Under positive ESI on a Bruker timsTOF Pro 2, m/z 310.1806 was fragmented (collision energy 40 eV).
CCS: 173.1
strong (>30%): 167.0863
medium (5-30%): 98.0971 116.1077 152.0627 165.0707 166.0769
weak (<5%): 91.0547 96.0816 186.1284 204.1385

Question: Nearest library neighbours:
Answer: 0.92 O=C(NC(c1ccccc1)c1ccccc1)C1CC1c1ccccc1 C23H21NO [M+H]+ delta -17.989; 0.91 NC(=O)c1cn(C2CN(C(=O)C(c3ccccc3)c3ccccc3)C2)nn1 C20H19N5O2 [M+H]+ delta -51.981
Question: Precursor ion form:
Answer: [M+H]+
Question: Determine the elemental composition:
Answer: C20H23NO2
Question: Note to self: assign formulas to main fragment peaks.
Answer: 167.0863 C13H11+; 166.0769 C13H10+; 165.0707 C13H9+; 116.1077 C6H14NO+; 98.0971 C6H12N+
Question: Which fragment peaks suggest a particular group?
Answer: 91.0547 = benzyl/tropylium
Question: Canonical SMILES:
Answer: O=C(C(c1ccccc1)c1ccccc1)N1CCCC(O)CC1
Question: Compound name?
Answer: 1-(4-hydroxyazepan-1-yl)-2,2-diphenylethan-1-one
